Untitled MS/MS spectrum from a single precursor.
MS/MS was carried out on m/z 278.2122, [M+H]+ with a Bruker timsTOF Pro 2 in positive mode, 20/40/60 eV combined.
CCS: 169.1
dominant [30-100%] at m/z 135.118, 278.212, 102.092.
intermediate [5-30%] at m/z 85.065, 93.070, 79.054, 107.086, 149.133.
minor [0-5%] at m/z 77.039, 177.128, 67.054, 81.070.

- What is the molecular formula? C17H27NO2
- Candidate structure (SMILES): O=C(CC12CC3CC(CC(C3)C1)C2)NCC1CCCO1
